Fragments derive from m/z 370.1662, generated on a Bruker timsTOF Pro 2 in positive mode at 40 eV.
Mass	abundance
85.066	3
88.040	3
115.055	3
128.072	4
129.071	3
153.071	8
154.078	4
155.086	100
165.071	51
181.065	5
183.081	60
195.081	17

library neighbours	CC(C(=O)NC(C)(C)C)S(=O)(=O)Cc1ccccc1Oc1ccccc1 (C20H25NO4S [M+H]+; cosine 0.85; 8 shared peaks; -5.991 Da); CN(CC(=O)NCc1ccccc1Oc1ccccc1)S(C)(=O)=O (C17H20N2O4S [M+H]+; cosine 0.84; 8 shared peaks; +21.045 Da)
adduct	[M+H]+
neutral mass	369.1576
formula	C21H23NO5
fragments	195.081 C14H11O+, 183.081 C13H11O+, 181.065 C13H9O+, 165.071 C13H9+, 155.086 C12H11+, 154.078 C12H10+, 153.071 C12H9+, 128.072 C6H10NO2+
smiles	O=C(O)CN(C(=O)COc1ccccc1-c1ccccc1)C1CCOCC1
